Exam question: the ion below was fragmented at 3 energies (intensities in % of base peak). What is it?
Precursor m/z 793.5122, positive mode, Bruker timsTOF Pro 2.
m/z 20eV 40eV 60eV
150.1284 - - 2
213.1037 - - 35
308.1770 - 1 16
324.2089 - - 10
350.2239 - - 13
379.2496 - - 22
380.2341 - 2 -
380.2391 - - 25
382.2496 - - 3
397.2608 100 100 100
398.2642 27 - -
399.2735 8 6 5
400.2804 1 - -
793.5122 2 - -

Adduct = [2M+H]+
Formula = C23H32N4O2
Smiles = Cc1cc(C)cc(-n2nc(C(=O)N3CCCC(C4CC(N)CCO4)C3)cc2C)c1
